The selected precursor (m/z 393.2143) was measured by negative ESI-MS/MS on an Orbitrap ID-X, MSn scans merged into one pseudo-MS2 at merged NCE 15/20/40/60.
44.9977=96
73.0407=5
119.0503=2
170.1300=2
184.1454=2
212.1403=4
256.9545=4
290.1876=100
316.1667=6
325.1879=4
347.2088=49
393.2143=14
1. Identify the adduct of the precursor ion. [M+HCOO]-
2. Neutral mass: 348.2161
3. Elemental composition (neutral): C18H28N4O3
4. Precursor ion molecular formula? C19H29N4O5-
5. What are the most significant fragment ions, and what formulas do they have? 347.2088 C18H27N4O3-; 316.1667 C17H22N3O3-; 290.1876 C16H24N3O2-; 212.1403 C10H18N3O2-; 73.0407 C2H5N2O-
6. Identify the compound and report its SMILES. CNC(=O)NCC(=O)NCC1CCN(CC(O)c2ccccc2)CC1
